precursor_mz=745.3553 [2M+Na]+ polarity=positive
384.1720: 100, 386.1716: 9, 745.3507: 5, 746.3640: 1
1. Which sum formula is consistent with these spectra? C19H27N3O2S
2. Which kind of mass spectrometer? Bruker timsTOF Pro 2
3. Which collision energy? 20/40/60 eV combined
4. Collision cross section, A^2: 259.6
